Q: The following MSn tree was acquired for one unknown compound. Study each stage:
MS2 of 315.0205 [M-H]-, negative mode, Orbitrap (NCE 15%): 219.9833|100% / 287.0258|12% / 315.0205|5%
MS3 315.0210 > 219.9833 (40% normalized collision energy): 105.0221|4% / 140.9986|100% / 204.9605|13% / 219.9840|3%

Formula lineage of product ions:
C12H12ClN2O4S- -(C5H5NO)-> C7H7ClNO3S-
Top-ranked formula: C12H13ClN2O4S
SMILES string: COc1ccc(S(=O)(=O)NCCc2cnoc2)cc1Cl
